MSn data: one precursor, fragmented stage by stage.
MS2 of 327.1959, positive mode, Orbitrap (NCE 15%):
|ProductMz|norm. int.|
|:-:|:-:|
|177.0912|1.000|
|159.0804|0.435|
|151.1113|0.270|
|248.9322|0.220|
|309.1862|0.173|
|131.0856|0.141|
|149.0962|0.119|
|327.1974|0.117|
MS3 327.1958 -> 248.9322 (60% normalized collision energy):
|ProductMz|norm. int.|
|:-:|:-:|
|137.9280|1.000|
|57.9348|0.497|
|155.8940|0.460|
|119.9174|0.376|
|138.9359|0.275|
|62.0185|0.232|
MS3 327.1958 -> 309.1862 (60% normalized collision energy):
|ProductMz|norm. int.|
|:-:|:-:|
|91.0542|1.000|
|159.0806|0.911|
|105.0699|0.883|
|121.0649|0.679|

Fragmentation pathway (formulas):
C21H27O3+ -(H2O)-> C21H25O2+
ADDUCT: [M+H]+
FORMULA: C21H26O3
NAME: Acitretin
SMILES: Cc1c(C)c(OC)cc(C)c1C=CC(C)=CC=CC(C)=CC(=O)O
